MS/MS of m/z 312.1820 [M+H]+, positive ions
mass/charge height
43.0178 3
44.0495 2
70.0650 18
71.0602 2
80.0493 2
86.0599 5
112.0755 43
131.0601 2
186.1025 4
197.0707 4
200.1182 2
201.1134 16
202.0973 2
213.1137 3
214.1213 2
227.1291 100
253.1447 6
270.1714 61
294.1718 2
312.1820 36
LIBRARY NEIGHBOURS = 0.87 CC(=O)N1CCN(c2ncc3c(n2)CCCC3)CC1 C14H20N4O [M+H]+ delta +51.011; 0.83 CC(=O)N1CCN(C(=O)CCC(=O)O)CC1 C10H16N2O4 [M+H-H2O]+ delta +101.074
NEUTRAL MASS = 311.1746
CANDIDATE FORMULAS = C17H21N5O (+0.4 ppm), C13H26FNO6 (+1.0 ppm), C14H30FNOS2 (-1.8 ppm), C12H21F4N5 (+4.5 ppm), C16H25NO5 (+4.7 ppm); 10 CHNOPSFCl formulas within 5 ppm
FORMULA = C17H21N5O
FRAGMENTS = 270.1714 C15H20N5+, 227.1291 C13H15N4+, 201.1134 C11H13N4+, 112.0755 C6H10NO+, 70.0650 C4H8N+
SMILES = CCc1cc(N2CCN(C(C)=O)CC2)nc(-c2ccncc2)n1
INSTRUMENT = Orbitrap ID-X
COLLISION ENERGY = NCE 45
